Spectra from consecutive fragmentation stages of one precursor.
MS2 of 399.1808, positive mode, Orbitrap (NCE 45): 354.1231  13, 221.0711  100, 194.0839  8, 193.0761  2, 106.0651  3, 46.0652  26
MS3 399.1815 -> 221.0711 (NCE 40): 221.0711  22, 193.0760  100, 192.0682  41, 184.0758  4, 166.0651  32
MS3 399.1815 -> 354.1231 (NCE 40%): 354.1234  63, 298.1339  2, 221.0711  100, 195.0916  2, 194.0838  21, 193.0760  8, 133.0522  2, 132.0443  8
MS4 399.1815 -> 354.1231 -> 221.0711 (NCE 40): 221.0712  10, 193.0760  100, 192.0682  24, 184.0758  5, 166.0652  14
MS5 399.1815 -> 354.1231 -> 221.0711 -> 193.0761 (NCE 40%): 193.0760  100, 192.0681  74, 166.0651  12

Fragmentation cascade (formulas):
C24H23N4O2+ -(C10H14N2O)-> C14H9N2O+
C24H23N4O2+ -(C2H7N)-> C22H16N3O2+ -(C8H7NO)-> C14H9N2O+ -(CO)-> C13H9N2+
adduct	[M+H]+
formula	C24H22N4O2
smiles	CN(C)C(=O)Cc1ccc(NC(=O)c2ccc(-n3cnc4ccccc43)cc2)cc1
name	4-(1H-1,3-benzodiazol-1-yl)-N-{4-[(dimethylcarbamoyl)methyl]phenyl}benzamide
